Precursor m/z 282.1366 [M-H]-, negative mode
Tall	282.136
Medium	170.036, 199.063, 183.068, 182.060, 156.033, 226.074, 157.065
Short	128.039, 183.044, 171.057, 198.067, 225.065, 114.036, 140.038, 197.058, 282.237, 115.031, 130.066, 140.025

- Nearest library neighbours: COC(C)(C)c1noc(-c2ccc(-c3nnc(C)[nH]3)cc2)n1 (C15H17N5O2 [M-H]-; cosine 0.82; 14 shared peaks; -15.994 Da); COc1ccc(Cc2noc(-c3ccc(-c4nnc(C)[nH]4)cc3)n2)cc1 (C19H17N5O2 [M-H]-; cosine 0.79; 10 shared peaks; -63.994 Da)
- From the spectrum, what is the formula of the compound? C15H17N5O
- Which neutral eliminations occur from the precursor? C4H8 (butene) to 226.074
- Hydrogen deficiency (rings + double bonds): 10
- Give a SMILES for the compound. Cc1nnc(-c2ccc(-c3nc(C(C)(C)C)no3)cc2)[nH]1
- Instrument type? Bruker timsTOF Pro 2
- CE: stepped 20/40/60 eV
- Collision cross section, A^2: 177.7
